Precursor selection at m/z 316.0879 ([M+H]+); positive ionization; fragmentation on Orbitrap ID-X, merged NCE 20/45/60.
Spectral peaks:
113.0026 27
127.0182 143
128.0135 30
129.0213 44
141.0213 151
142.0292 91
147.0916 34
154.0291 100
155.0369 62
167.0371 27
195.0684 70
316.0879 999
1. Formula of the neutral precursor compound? C13H18ClN3O2S
2. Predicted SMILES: O=S(=O)(NC1CCCN(c2ccncc2Cl)C1)C1CC1
